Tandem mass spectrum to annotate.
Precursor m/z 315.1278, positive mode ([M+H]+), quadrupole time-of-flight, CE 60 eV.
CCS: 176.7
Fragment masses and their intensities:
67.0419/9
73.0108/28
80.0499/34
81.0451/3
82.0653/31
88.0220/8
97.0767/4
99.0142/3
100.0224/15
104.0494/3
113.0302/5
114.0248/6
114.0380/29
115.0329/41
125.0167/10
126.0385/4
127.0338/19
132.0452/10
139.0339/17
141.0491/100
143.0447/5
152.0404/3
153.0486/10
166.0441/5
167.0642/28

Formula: C16H18N4OS
Smiles: Cc1csc(N2CCN(Cc3nc4ccccc4o3)CC2)n1
Name: 2-{[4-(4-methyl-1,3-thiazol-2-yl)piperazin-1-yl]methyl}-1,3-benzoxazole
